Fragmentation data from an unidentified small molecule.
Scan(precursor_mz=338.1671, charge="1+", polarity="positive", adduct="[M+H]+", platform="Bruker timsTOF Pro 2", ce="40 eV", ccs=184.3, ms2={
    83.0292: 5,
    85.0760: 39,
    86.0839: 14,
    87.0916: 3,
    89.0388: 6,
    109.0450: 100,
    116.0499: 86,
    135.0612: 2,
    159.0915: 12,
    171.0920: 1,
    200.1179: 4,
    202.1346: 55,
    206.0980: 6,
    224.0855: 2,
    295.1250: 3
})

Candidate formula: C20H20FN3O. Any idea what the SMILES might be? C1CN(C(=O)Cc2cccc(F)c2)CCN1Cc1ccc(C#N)cc1.
